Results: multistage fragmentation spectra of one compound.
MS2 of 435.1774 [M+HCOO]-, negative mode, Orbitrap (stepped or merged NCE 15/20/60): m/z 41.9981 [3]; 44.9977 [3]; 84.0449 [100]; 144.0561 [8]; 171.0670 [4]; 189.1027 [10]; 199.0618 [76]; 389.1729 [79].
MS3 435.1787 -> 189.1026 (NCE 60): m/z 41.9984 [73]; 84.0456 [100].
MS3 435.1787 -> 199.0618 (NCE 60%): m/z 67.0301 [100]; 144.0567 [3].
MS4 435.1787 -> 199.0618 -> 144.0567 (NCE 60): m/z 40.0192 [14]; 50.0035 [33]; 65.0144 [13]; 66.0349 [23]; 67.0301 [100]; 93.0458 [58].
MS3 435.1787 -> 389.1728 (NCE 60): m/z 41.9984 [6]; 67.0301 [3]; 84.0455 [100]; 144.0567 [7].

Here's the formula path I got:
C22H23N6O4- -(C11H10N4O3)-> C11H13N2O-
C22H23N6O4- -(C12H16N2O3)-> C10H7N4O- -(C2HNO)-> C8H6N3-
C22H23N6O4- -(CH2O2)-> C21H21N6O2-
FORMULA	C21H22N6O2
SMILES	O=C(NCc1ccc(-n2ccnc2)nc1)Nc1ccc(CN2CCCC2=O)cc1
